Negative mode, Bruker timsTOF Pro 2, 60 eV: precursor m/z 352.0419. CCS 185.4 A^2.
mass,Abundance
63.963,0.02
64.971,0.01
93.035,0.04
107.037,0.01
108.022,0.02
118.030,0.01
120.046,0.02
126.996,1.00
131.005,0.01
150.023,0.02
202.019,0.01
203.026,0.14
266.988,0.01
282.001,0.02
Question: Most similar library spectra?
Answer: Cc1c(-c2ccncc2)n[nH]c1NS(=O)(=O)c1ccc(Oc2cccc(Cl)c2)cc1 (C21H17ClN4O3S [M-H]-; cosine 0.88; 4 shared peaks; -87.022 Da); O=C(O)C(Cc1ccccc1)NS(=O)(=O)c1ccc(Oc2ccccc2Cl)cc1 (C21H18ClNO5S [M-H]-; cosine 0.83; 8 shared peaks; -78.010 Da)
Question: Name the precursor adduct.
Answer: [M-H]-
Question: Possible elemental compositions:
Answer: C16H16ClNO4S (+0.9 ppm), C8H21Cl2N5O2S2 (-6.2 ppm), C15H11N7S2 (-7.2 ppm), C17H14F3NS2 (-7.9 ppm), C12H12ClN7O2S (+8.5 ppm); 121 CHNOPSFCl formulas within 10 ppm
Question: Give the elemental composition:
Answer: C16H16ClNO4S
Question: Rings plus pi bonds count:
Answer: 9
Question: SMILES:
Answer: O=S(=O)(NC1CCOC1)c1ccc(Oc2ccccc2Cl)cc1
